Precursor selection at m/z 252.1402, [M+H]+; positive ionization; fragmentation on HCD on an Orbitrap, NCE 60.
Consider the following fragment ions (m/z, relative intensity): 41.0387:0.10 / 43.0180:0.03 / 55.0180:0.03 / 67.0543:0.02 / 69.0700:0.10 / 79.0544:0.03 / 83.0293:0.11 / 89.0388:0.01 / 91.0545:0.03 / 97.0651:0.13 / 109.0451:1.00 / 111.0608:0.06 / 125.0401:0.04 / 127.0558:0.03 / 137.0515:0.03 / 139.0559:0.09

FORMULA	C14H18FNO2
SMILES	C(=O)(NCc1cc(F)ccc1OC)C1CC1(C)C
